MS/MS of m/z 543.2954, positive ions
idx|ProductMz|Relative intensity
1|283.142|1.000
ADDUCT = [2M+Na]+
FORMULA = C15H20N2O2
FRAGMENTS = 283.142 C15H20N2NaO2+
INSTRUMENT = Bruker timsTOF Pro 2
COLLISION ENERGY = 20 eV
CCS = 235.9
